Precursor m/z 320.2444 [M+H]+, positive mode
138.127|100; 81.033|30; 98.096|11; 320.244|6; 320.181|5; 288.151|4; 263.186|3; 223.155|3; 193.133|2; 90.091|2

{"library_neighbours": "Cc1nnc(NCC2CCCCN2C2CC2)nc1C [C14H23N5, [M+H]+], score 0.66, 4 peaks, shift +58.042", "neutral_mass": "319.2372", "formula": "C17H29N5O", "fragments": "263.186 C14H23N4O+; 138.127 C9H16N+; 98.096 C6H12N+", "instrument": "Orbitrap ID-X", "collision_energy": "NCE 20%"}
